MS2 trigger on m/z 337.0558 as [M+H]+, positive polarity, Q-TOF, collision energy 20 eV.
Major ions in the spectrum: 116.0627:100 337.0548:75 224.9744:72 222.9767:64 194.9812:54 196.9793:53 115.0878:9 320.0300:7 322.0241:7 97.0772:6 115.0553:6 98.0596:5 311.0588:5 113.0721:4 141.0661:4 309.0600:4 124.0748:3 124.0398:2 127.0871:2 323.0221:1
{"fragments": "222.9767 C10H8BrO+; 194.9812 C9H8Br+; 116.0627 C9H8+", "formula": "C15H17BrN2O2", "rdbe": "8", "groups": "amide, benzene ring, pyrrolidine, aryl bromide", "smiles": "NC(=O)C1CCN(C(=O)C2(c3cccc(Br)c3)CC2)C1"}
